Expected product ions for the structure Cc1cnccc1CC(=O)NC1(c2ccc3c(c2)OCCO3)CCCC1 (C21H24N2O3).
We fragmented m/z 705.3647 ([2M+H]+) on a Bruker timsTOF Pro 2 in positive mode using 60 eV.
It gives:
353.1866;96
203.1070;100
151.0872;94
134.0602;12
108.0808;40
